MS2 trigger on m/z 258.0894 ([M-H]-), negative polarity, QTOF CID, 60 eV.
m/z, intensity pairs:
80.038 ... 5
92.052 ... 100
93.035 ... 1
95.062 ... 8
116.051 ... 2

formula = C13H13N3O3
smiles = c1(C(=O)Nc2ccc(C(=O)O)cc2)cc(CC)[nH]n1
